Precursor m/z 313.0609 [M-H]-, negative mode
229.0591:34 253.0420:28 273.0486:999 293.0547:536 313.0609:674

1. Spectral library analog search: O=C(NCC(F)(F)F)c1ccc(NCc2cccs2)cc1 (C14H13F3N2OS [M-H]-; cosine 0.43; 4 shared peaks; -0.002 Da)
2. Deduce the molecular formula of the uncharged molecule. C14H10F4N2O2
3. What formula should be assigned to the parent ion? C14H9F4N2O2-
4. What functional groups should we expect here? amide, benzene ring, pyridine, trifluoromethyl, aryl fluoride
5. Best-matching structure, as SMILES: O=C(Nc1cccn(CC(F)(F)F)c1=O)c1ccc(F)cc1
6. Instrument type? Bruker timsTOF Pro 2
7. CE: 20 eV
8. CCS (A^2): 165.7
